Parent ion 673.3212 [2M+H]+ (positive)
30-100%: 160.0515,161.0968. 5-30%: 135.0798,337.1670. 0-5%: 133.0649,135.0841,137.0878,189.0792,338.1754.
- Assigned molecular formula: C19H20N4O2
- Assign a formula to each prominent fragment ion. 337.1670 C19H21N4O2+, 161.0968 C11H13O+, 160.0515 C8H6N3O+, 135.0798 C9H11O+, 133.0649 C9H9O+
- Output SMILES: CCOc1ccc(C2CC2NC(=O)c2c(C)nn3cccnc23)cc1
- Instrument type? Bruker timsTOF Pro 2
- CE: 40 eV
- Collision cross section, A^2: 249.9
